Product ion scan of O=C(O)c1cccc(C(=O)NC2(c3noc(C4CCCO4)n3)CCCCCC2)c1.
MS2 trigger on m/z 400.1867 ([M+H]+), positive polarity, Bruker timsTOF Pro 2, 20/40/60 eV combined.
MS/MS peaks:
149.0245 999 C8H5O3+
260.1293 692 C15H18NO3+
137.1084 469 C8H13N2+
235.1452 392 C13H19N2O2+
121.0294 202 C7H5O2+
400.1880 167 C21H26N3O5+
166.0510 88 C8H8NO3+
302.1508 87 C16H20N3O3+
95.0867 85 C7H11+
71.0502 44 C4H7O+
120.0817 24 C8H10N+
